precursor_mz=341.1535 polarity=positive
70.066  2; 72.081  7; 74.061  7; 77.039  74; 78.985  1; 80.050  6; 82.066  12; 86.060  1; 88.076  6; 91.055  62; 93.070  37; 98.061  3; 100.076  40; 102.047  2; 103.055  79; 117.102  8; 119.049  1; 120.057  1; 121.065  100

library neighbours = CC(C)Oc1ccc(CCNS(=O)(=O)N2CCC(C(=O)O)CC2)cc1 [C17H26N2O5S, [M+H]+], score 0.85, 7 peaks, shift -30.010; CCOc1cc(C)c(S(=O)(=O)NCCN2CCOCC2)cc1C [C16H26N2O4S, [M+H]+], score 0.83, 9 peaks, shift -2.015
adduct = [M+H]+
formula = C16H24N2O4S
fragments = 103.055 C8H7+; 100.076 C5H10NO+; 91.055 C7H7+; 82.066 C5H8N+; 77.039 C6H5+
diagnostic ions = 100.076 = methylene-morpholinium; 91.055 = benzyl/tropylium; 77.039 = phenyl
smiles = CC(=O)NCC1CN(C(C)c2ccc(S(C)(=O)=O)cc2)CCO1
instrument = Bruker timsTOF Pro 2
collision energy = 60 eV
ccs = 182.5
